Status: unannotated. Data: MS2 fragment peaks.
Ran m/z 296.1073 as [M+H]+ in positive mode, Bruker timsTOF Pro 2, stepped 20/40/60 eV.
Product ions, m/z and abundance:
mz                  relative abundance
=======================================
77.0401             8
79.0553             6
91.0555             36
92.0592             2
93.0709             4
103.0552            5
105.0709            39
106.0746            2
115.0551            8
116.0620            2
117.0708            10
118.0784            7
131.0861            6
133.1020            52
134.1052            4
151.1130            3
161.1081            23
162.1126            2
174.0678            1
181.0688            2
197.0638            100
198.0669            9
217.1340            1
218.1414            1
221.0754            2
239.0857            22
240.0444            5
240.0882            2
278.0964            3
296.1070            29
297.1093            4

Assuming [M+H]+, subtracting the adduct gives 296.1073 - 1.0073 = 295.1000 Da for the neutral.
Elemental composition C13H17N3O3S (+3.3 ppm, RDBE 7), picked from 36 formulas within 10 ppm.
Candidate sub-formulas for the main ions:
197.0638 C10H13O2S+, loss of C3H5N3O
133.1020 C10H13+, loss of C3H5N3O3S
117.0708 C9H9+, loss of C4H9N3O3S
115.0551 C9H7+, loss of C4H11N3O3S
77.0401 C6H5+, loss of C7H13N3O3S; phenyl
Portions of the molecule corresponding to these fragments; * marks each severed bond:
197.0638 *S(=O)(=O)c1ccc(C(C)(C)C)cc1
133.1020 *c1ccc(C(C)(C)C)cc1
77.0401 *c1ccc(*)cc1
Spectrum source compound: Cc1nonc1NS(=O)(=O)c1ccc(C(C)(C)C)cc1, C13H17N3O3S.
